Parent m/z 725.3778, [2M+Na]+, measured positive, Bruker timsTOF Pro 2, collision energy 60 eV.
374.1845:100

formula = C21H25N3O2
